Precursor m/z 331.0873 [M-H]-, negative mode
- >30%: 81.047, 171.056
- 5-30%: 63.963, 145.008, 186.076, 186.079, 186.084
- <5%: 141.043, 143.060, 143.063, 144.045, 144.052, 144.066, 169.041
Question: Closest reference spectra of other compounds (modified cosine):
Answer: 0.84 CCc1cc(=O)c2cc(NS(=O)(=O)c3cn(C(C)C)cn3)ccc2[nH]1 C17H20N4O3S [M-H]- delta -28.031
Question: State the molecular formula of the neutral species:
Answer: C15H16N4O3S
Question: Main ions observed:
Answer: 171.056 C10H7N2O-, 169.041 C10H5N2O-, 145.008 C4H5N2O2S-, 81.047 C4H5N2-, 63.963 O2S-
Question: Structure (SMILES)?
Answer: CCc1cc(=O)c2cc(NS(=O)(=O)c3cn(C)cn3)ccc2[nH]1
Question: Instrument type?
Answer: Bruker timsTOF Pro 2
Question: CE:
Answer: 60 eV
Question: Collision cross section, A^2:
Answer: 170.2
